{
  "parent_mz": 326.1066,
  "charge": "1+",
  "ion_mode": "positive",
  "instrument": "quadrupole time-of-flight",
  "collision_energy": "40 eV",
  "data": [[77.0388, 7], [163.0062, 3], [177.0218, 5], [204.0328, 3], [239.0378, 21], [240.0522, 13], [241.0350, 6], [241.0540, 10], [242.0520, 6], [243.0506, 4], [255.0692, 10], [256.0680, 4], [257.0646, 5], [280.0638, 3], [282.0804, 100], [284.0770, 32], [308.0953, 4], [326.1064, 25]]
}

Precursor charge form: [M+H]+
How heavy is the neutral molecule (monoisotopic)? 325.0982
What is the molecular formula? C18H16ClN3O
Characteristic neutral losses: H2O (water) to 308.0953, C4H9NO (morpholine) to 239.0378
Which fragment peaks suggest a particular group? 77.0388 = phenyl
Annotation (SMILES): Clc1ccc2nc(N3CCOCC3)nc(-c3ccccc3)c2c1
